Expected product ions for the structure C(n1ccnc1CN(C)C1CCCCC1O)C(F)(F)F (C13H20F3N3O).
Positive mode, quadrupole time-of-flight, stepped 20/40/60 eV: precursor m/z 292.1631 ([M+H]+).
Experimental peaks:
High [> 30 %]: 142.123 | Mid [5–30 %]: 81.071, 151.048, 292.163 | Low [≤ 5 %]: 79.055, 163.048
Ion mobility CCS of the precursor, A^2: 160.1
